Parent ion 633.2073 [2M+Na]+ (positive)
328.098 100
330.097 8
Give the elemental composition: C16H19NO3S
Instrument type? Bruker timsTOF Pro 2
Which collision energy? 20/40/60 eV combined
CCS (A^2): 253.1
